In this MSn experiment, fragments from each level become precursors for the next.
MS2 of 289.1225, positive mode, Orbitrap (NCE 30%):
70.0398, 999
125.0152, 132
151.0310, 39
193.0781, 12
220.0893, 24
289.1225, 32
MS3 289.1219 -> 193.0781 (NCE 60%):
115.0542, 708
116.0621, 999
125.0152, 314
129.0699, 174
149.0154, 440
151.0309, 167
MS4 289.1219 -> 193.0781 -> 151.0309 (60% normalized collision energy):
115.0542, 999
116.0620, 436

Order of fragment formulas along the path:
C15H18ClN4+ -(C3H4N4)-> C12H14Cl+ -(C3H6)-> C9H8Cl+
Question: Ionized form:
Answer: [M+H]+
Question: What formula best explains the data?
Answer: C15H17ClN4
Question: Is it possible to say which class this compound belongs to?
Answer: Halobenzenes
Question: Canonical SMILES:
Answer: CCCCC(C#N)(Cn1cncn1)c1ccc(Cl)cc1
Question: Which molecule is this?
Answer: Myclobutanil
